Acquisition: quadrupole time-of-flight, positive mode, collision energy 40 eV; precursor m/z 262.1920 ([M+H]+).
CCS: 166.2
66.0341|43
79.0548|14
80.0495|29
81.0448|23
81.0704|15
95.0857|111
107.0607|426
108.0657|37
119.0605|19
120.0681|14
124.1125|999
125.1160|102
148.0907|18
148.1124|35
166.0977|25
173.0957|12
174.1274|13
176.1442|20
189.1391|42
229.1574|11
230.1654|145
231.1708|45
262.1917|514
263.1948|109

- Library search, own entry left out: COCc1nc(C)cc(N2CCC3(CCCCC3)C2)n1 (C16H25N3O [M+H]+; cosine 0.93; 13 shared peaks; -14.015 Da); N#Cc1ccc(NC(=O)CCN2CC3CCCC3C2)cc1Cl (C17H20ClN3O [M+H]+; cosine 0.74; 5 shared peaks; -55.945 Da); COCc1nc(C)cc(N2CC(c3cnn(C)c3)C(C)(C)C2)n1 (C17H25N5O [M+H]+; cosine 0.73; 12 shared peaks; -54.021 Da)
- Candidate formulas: C12H24FN3O2 (-2.0 ppm), C15H23N3O (+2.3 ppm), C13H28NO2P (-4.0 ppm), C14H28ClNO (-4.7 ppm), C8H20FN9 (+8.2 ppm)
- What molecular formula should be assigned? C15H23N3O
- Interpreted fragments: 230.1654 C14H20N3+; 124.1125 C8H14N+; 107.0607 C6H7N2+; 95.0857 C7H11+; 66.0341 C4H4N+
- Enter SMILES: COCc1nc(C)cc(N2CC3CCCCC3C2)n1
